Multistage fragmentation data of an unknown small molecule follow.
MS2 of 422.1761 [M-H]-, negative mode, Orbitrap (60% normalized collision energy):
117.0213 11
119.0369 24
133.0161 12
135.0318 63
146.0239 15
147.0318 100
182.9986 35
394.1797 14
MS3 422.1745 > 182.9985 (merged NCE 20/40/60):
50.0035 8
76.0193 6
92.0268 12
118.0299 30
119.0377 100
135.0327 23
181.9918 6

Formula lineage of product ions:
C20H28N3O5S- -(C13H23N2O2)-> C7H5NO3S-
Which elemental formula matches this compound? C20H29N3O5S. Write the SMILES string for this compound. CCCN(CCC)C(=O)C1CCN(S(=O)(=O)c2ccc3c(c2)NC(=O)CO3)CC1.
